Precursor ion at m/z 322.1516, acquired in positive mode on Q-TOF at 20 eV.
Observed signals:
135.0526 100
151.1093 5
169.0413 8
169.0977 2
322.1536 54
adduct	[M+Na]+
formula	C17H21N3O2
smiles	Cc1nc(NC(=O)NCC2CCCc3ccccc32)oc1C
